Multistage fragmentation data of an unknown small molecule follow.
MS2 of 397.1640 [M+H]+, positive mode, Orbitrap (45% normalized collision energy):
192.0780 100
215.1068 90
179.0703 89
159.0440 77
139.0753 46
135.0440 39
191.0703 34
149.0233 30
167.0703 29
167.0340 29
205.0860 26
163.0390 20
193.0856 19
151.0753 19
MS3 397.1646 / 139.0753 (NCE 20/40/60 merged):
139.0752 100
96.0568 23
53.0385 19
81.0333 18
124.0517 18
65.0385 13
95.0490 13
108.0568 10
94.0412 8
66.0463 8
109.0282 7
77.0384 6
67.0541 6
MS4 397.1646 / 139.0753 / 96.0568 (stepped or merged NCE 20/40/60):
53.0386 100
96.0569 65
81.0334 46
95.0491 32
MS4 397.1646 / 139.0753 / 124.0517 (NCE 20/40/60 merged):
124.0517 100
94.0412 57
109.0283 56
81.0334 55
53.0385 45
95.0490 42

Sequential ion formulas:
C23H25O6+, minus C15H14O4 gives C8H11O2+, minus C2H3O gives C6H8O+
C23H25O6+, minus C15H14O4 gives C8H11O2+, minus CH3 gives C7H8O2+
Elemental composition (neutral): C23H24O6
Likely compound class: Isoflavonoids
Molecule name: Dihydrorotenone
Propose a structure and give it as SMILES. COc1cc2c(cc1OC)C1C(=O)c3ccc4c(c3OC1CO2)CC(C(C)C)O4
